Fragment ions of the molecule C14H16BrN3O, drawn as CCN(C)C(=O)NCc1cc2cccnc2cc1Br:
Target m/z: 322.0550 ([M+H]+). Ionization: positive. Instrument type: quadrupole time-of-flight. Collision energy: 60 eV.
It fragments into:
    m/z (Th)     Height %          Ion
--------------------------------------
     129.058            5       C9H7N+
     140.050            6      C10H6N+
     141.058           17      C10H7N+
     142.066           19      C10H8N+
     155.061            6     C10H7N2+
     206.969            6     C9H6BrN+
     220.984          100    C10H8BrN+
     262.982           15  C11H8BrN2O+
